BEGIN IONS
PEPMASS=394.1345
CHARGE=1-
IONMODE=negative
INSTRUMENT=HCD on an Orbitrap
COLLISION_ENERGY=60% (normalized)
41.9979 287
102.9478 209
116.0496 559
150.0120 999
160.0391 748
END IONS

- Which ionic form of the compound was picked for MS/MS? [M-H]-
- Formula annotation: C20H21N5O2S
- Predicted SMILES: O=C(NCC(=O)NC1CCN(c2nc3cccnc3s2)CC1)c1ccccc1
